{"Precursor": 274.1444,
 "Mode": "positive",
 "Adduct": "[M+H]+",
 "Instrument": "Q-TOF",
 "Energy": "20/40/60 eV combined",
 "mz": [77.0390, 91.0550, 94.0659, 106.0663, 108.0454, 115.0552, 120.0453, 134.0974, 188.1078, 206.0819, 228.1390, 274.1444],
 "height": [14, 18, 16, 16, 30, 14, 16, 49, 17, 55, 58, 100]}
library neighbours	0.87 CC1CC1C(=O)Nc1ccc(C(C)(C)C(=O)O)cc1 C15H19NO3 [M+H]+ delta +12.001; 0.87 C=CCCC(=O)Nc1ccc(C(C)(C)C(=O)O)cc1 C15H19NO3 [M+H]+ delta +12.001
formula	C16H19NO3
smiles	CC(C)(C(=O)O)c1ccc(NC(=O)C2CC=CC2)cc1
name	2-[4-(cyclopent-3-ene-1-amido)phenyl]-2-methylpropanoic acid
